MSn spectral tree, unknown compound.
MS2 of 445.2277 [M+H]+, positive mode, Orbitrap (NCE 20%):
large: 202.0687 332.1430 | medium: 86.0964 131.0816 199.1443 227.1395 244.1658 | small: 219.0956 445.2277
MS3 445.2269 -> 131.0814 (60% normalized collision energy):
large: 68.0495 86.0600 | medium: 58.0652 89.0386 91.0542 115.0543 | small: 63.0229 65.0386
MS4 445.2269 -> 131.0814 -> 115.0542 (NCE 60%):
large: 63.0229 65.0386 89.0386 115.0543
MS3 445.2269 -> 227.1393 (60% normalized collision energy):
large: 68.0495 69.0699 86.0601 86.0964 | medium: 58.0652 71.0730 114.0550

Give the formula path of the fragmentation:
C23H33N4O3S+ -(C18H22N2OS)-> C5H11N2O2+
C23H33N4O3S+ -(C12H14N2S)-> C11H19N2O3+
formula	C23H32N4O3S
smiles	Cc1ncsc1-c1ccc(C(C)NC(=O)C2CC(O)CN2C(=O)C(N)C(C)(C)C)cc1
name	E3 ligase Ligand 1A
